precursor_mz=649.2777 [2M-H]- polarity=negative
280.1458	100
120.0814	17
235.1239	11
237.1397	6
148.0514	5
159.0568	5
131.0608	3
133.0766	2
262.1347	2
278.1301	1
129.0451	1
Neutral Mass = 325.1426
Formula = C18H19N3O3
Rdbe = 11
Name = 2-[3-(5,6,7,8-tetrahydroquinazoline-6-amido)phenyl]propanoic acid
Smiles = CC(C(=O)O)c1cccc(NC(=O)C2CCc3ncncc3C2)c1
Instrument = Bruker timsTOF Pro 2
Collision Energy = 60 eV
Ccs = 248.8
